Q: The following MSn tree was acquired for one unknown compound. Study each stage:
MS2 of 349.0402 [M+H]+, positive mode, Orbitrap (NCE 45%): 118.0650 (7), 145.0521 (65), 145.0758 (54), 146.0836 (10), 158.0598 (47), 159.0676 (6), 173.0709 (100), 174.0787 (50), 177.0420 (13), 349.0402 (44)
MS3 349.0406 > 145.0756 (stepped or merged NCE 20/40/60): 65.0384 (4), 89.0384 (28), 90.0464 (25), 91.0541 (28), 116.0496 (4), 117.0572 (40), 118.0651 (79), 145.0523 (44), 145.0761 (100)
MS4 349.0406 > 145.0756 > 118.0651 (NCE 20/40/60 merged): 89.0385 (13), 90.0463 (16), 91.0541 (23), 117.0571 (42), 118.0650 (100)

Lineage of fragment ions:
C16H14ClN2O3S+ -(C7H5ClO3S)-> C9H9N2+ -(CHN)-> C8H8N+
Formula: C16H13ClN2O3S
Smiles: c1occc1-c1ccc(CNS(=O)(=O)c2ccccc2Cl)cn1
